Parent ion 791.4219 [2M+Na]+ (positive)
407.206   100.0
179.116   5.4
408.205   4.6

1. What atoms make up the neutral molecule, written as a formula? C21H28N4O3
2. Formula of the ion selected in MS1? C42H56N8NaO6+
3. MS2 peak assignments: 407.206 C21H28N4NaO3+; 179.116 C8H16N2NaO+
4. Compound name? 2-(3-tert-butyl-1,2,4-oxadiazol-5-yl)-N-[(4-cyclopropylmorpholin-2-yl)methyl]benzamide
5. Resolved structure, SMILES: CC(C)(C)c1noc(-c2ccccc2C(=O)NCC2CN(C3CC3)CCO2)n1
6. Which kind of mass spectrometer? Bruker timsTOF Pro 2
7. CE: 40 eV
8. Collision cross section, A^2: 283.0
